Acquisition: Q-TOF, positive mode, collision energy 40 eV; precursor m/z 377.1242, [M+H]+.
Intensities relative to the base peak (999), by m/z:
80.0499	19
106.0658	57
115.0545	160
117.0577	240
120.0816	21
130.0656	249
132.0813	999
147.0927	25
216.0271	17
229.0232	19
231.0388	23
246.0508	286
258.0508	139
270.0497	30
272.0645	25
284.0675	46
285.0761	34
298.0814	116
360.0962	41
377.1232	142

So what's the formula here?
C21H17FN4S
Deduced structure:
Fc1ccc(-c2csc3ncnc(N4CCCC4c4cccnc4)c23)cc1
